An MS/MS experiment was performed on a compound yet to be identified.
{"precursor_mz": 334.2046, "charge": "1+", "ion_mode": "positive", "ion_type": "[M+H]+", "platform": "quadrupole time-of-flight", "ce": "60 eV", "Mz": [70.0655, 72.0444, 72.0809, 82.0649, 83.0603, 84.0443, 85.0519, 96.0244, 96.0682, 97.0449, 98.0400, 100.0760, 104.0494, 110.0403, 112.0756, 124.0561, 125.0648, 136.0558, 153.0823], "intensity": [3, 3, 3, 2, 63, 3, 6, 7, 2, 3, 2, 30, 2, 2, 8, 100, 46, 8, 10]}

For [M+H]+ the neutral molecule weighs 334.2046 - 1.0073 = 333.1973.
The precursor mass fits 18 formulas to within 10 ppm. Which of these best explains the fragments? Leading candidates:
C14H25F2N5O2 -0.9 ppm, 97%
C15H29FN3O2P -2.5 ppm, 97%
C17H24FN5O +2.5 ppm, 100%
C14H28FN5OS -7.6 ppm, 97%
Formula C17H24FN5O matches the most product ion signal (+2.5 ppm, 8 rings plus double bonds).
My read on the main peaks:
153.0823 C8H10FN2+, loss of C9H15N3O
136.0558 C8H7FN+, loss of C9H18N4O
125.0648 C7H8FN+, loss of C10H17N4O
124.0561 C7H7FN+, loss of C10H18N4O
112.0756 C6H10NO+, loss of C11H15FN4
100.0760 C5H10NO+, loss of C12H15FN4; methylene-morpholinium
96.0244 C5H3FN+, loss of C12H22N4O
83.0603 C4H7N2+, loss of C13H18FN3O
72.0444 C3H6NO+, loss of C14H19FN4
Possible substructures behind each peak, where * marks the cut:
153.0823 *CNC(C)c1cncc(F)c1
125.0648 *C(C)c1cncc(F)c1
124.0561 *C(C)c1cncc(F)c1
112.0756 *CC1OCCN(C)C1*
Final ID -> CC(NCC1OCCN(C)C1c1cncn1C)c1cncc(F)c1 | C17H24FN5O
